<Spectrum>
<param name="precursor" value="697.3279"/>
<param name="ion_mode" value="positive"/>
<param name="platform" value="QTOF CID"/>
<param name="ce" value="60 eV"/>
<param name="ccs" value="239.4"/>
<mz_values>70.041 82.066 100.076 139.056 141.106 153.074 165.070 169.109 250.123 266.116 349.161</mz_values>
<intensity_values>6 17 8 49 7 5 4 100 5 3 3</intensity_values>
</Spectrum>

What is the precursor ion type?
[2M+H]+
Determine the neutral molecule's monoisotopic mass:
348.1598
Which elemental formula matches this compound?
C17H21FN4O3
Q: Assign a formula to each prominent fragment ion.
169.109 C7H13N4O+, 100.076 C5H10NO+, 82.066 C5H8N+
Structure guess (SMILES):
OC1(Cn2ccnn2)CCN(C(=O)CCc2ccc(OC)c(F)c2)C1
